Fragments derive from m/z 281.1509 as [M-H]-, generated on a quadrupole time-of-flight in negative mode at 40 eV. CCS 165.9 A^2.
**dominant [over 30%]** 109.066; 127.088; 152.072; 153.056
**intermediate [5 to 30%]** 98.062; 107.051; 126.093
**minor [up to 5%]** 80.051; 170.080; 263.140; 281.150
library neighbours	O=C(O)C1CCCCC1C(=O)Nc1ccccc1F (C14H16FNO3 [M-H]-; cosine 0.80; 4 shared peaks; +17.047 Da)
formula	C14H22N2O4
fragments	153.056 C8H9O3-; 152.072 C8H10NO2-; 127.088 C6H11N2O-; 109.066 C7H9O-; 98.062 C5H8NO-
name	3-(3-carbamoylpiperidine-1-carbonyl)cyclohexane-1-carboxylic acid
smiles	NC(=O)C1CCCN(C(=O)C2CCCC(C(=O)O)C2)C1
